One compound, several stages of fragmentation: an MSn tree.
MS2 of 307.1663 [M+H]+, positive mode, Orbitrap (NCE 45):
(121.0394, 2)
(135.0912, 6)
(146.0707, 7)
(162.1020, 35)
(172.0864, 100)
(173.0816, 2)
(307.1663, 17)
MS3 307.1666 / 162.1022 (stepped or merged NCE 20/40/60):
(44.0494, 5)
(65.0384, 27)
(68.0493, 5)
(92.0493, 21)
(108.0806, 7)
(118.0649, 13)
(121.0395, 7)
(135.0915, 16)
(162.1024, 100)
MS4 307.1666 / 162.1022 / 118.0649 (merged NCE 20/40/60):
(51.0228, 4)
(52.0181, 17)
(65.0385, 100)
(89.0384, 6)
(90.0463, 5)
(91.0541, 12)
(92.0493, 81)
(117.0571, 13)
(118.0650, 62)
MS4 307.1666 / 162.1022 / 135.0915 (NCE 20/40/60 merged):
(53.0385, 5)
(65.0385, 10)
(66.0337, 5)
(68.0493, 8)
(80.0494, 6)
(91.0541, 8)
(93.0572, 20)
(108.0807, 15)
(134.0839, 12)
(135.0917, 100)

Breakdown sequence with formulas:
C17H19N6+, minus C8H7N3 gives C9H12N3+, minus CH4N2 gives C8H8N+
C17H19N6+, minus C8H7N3 gives C9H12N3+, minus CHN gives C8H11N2+
Question: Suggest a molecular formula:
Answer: C17H18N6
Question: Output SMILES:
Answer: N#Cc1ccnc(N2CCN(c3cc(C4CC4)ncn3)CC2)c1
